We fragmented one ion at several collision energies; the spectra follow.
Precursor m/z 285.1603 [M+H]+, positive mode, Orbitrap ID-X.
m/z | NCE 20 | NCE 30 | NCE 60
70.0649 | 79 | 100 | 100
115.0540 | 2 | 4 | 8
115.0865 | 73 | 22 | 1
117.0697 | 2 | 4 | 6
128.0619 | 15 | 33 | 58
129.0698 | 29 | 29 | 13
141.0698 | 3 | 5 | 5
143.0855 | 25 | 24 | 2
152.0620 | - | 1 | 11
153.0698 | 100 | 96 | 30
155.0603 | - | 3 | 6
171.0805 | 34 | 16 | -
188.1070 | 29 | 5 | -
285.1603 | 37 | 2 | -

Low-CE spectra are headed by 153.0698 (C12H9+); high-CE spectra are headed by 70.0649 (C4H8N+).
Question: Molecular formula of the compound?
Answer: C17H20N2O2
Question: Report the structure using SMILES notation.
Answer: C1(C(=O)NC2c3ccccc3CC2OCC#C)CCCN1
